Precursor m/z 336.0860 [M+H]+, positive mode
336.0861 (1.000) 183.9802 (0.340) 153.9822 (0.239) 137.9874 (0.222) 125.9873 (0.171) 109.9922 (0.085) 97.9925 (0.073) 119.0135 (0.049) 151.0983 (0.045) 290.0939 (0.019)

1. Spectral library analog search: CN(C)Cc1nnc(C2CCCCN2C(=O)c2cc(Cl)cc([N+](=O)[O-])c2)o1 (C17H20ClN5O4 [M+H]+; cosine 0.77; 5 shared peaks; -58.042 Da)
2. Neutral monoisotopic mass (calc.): 335.0785
3. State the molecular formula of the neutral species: C14H14ClN5O3
4. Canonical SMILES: O=C(c1ccc([N+](=O)[O-])c(Cl)c1)N1CCC(c2nnc[nH]2)CC1
5. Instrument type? Bruker timsTOF Pro 2
6. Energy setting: stepped 20/40/60 eV
7. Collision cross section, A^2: 181.1
